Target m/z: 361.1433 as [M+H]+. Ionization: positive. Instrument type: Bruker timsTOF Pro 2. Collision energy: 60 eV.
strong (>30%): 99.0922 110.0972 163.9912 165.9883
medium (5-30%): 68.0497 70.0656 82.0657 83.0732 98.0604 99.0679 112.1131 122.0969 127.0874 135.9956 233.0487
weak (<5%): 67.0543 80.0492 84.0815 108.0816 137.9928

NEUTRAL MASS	360.1353
PRECURSOR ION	C18H22ClN4O2+
FRAGMENTS	163.9912 C8H3ClNO+; 135.9956 C7H3ClN+; 127.0874 C6H11N2O+; 122.0969 C8H12N+; 110.0972 C7H12N+; 99.0922 C5H11N2+; 98.0604 C5H8NO+; 82.0657 C5H8N+
FORMULA	C18H21ClN4O2
RDBE	10
GROUPS	amide, lactam, tertiary amine, nitrile, benzene ring, piperidine, aryl chloride
SMILES	CN1CCC(N2CCC(NC(=O)c3cc(C#N)ccc3Cl)CC2)C1=O
NAME	2-chloro-5-cyano-N-[1-(1-methyl-2-oxopyrrolidin-3-yl)piperidin-4-yl]benzamide
